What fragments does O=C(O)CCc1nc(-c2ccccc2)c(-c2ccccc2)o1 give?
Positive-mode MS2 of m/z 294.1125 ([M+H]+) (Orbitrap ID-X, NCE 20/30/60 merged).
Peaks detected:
95.049 = 0.02
103.054 = 1.00
115.054 = 0.03
117.070 = 0.05
206.096 = 0.12
234.091 = 0.21
276.102 = 0.31
294.112 = 0.27
